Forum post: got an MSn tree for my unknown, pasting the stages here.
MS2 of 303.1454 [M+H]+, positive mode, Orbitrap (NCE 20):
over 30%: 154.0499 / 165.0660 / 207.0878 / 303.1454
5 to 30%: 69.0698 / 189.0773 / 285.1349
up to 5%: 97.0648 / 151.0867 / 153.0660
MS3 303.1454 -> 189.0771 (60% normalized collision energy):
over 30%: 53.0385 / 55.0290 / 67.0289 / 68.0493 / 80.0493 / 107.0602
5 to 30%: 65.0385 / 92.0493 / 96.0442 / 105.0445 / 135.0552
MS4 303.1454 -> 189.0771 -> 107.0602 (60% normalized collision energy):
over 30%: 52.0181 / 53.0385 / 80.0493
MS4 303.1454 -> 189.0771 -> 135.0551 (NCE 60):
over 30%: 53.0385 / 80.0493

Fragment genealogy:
C15H19N4O3+ -(C6H10O2)-> C9H9N4O+ -(C3H2N2O)-> C6H7N2+
C15H19N4O3+ -(C6H10O2)-> C9H9N4O+ -(C2H2N2)-> C7H7N2O+
Question: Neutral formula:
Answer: C15H18N4O3
Question: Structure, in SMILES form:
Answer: O=C(NCc1noc(C2CCCC2)n1)c1coc(C2CC2)n1
